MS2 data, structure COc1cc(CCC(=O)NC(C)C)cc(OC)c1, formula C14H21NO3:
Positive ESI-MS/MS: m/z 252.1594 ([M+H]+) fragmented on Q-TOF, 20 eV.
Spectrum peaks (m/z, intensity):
[151.0758,55]
[165.0916,52]
[193.0866,100]
[252.1604,6]
Collision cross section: 161.8
